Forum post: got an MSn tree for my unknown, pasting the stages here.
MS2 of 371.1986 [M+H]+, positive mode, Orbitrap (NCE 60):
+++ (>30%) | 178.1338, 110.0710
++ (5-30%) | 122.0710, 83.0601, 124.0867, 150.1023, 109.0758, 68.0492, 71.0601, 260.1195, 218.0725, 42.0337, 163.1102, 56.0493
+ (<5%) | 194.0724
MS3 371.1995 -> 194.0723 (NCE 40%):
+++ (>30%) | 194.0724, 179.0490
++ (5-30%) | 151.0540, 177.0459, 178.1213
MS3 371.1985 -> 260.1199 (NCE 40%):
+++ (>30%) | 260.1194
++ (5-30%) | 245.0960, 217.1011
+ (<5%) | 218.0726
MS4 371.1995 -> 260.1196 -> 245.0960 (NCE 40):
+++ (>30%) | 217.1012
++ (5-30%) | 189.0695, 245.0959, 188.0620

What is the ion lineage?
C19H24FN6O+ -(C10H15N3)-> C9H9FN3O+
C19H24FN6O+ -(C5H9N3)-> C14H15FN3O+ -(CH3)-> C13H12FN3O+
1. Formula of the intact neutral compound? C19H23FN6O
2. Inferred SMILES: c1c(C)nn(C)c1N1CCCC(Nc2ncnc3c(F)c(OC)ccc23)C1
